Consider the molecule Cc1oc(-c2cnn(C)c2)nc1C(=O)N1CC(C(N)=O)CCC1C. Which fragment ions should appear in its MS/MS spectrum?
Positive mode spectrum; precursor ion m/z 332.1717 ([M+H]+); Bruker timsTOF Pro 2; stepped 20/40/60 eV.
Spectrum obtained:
> 30 %: m/z 120.056; 190.062; 332.172
5–30 %: m/z 93.045; 148.051; 162.067; 208.074; 315.146
≤ 5 %: m/z 169.098; 189.078
Collision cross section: 178.0
